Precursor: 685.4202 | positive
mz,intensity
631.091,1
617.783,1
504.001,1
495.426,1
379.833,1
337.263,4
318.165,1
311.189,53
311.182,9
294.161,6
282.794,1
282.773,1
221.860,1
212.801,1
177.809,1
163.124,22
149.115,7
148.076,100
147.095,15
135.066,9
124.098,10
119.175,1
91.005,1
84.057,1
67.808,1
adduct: [2M+H]+
formula: C19H26N4O2
fragments: 311.189 C18H23N4O+; 163.124 C10H15N2+; 148.076 C9H10NO+; 124.098 C7H12N2+
smiles: Cc1cc(CN2CCCN(C(=O)c3ccc(N(C)C)cc3)CC2)no1
instrument: Bruker timsTOF Pro 2
collision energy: 60 eV
ccs: 259.7
